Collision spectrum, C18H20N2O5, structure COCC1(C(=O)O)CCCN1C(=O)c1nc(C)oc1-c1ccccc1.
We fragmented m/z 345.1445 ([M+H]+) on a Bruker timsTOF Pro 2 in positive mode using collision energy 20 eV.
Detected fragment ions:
strong (>30%): 114.0919 [C6H12NO+] 186.0558 [C11H8NO2+] 299.1399 [C17H19N2O3+] 313.1187 [C17H17N2O4+]
medium (5-30%): 267.1137 [C16H15N2O2+] 345.1455 [C18H21N2O5+]
weak (<5%): 204.0664 [C11H10NO3+] 257.1294 [C15H17N2O2+] 258.1127
Ion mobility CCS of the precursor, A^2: 178.9
